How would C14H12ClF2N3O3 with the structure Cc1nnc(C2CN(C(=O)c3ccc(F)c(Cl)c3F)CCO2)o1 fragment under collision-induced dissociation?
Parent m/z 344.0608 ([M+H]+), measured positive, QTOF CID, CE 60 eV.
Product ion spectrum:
strong (>30%): 146.981 [C6H2ClF2+] 174.976 [C7H2ClF2O+]
medium (5-30%): 96.985 112.013 174.988
Collision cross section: 170.5
